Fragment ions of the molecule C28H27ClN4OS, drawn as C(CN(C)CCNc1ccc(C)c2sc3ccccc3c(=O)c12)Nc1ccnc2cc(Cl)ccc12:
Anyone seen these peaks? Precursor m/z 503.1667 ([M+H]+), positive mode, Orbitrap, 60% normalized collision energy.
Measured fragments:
	(205.0529 100) [C11H10ClN2+]
	(253.0560 50)
	(250.0690 43) [C16H12NS+]
	(268.0797 41) [C16H14NOS+]
	(177.0341 28)
	(58.0649 21) [C3H8N+]
	(164.0261 13) [C9H7ClN+]
	(252.0483 7) [C15H10NOS+]
	(169.0761 6) [C11H9N2+]
	(170.0839 6) [C11H10N2+]
	(262.1111 6) [C14H17ClN3+]
	(254.0638 5) [C15H12NOS+]
	(266.0641 4) [C16H12NOS+]
	(134.9785 4)
	(179.0372 4) [C9H8ClN2+]
	(178.0418 3)
	(137.0054 3)
	(226.0690 3) [C14H12NS+]
	(70.0649 3) [C4H8N+]
